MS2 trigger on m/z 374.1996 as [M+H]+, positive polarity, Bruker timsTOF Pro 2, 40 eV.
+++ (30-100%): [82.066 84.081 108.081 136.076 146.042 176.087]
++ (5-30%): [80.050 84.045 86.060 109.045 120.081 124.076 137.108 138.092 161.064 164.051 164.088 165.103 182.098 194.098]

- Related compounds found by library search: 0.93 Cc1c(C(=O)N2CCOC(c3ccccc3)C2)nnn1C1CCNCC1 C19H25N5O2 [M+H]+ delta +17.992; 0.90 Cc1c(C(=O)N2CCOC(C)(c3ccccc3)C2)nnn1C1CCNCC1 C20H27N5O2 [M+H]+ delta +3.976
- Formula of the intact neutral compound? C19H24FN5O2
- Fragment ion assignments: 194.098 C11H13FNO+, 182.098 C10H13FNO+, 176.087 C11H11FN+, 164.088 C10H11FN+, 164.051 C9H7FNO+, 146.042 C9H5FN+, 84.081 C5H10N+, 82.066 C5H8N+
- Double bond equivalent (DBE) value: 10
- What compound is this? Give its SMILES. Cc1c(C(=O)N2CCOC(c3ccccc3F)C2)nnn1C1CCNCC1
- Name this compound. 2-(2-fluorophenyl)-4-[5-methyl-1-(piperidin-4-yl)-1H-1,2,3-triazole-4-carbonyl]morpholine
